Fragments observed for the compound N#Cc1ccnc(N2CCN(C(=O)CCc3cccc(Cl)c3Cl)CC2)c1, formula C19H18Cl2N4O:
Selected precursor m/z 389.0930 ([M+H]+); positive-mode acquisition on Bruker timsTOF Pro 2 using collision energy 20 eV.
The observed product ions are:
moderate (5–30 %) | 146.072, 172.993, 200.988
intense (> 30 %) | 189.114, 389.094
